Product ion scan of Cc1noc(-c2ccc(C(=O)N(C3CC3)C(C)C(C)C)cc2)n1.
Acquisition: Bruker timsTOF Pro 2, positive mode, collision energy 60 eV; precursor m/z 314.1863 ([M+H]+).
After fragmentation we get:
74.0152 10
75.0230 46
90.0340 27
102.0337 4
103.0181 100
104.0258 40
118.0293 6
119.0359 3
130.0288 3
131.0610 3
159.0555 10
187.0499 4
CCS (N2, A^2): 179.1
